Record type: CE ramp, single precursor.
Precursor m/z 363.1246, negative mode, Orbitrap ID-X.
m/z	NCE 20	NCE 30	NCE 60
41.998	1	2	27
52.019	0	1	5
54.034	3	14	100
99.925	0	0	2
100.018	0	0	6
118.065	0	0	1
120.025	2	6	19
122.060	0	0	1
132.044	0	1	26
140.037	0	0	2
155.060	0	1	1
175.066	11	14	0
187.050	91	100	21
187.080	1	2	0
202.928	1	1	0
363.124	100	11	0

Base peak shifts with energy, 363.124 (C20H16FN4O2-) first, then 54.034 (C3H4N-) at the top of the ramp.
{"adduct": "[M-H]-", "formula": "C20H17FN4O2", "smiles": "Cn1nc(-c2ccc(F)cc2)cc1C(=O)Nc1ccc2c(c1)C(=O)NCC2"}
